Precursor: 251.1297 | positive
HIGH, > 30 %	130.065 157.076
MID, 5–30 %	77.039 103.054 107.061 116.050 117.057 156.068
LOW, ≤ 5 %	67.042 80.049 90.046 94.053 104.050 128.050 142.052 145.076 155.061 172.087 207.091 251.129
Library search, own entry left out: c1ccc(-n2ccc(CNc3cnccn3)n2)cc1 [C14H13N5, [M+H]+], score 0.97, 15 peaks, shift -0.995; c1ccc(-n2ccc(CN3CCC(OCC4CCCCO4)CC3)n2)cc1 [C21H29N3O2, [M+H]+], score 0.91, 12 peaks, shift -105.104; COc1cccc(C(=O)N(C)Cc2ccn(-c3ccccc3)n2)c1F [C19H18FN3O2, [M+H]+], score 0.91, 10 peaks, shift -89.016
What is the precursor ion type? [M+H]+
MolecularFormula: C15H14N4
MS2 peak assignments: 157.076 C10H9N2+; 156.068 C10H8N2+; 145.076 C9H9N2+; 128.050 C9H6N+; 107.061 C6H7N2+; 94.053 C5H6N2+; 80.049 C5H6N+; 77.039 C6H5+
Q: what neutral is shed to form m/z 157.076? C5H6N2
Unsaturation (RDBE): 11
Key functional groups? benzene ring, pyridine, pyrazole
Annotation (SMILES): n1cccc(NCc2ccn(-c3ccccc3)n2)c1
Instrument: Bruker timsTOF Pro 2
Energy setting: 40 eV
CCS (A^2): 162.2
